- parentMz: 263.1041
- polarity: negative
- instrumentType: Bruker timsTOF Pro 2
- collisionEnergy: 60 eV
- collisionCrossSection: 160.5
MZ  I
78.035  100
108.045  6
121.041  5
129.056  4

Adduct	[M-H]-
Neutral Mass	264.1110
Formula	C13H16N2O4
Precursor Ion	C13H15N2O4-
Smiles	O=C(NCC1(C(=O)O)CCOCC1)c1ccncc1
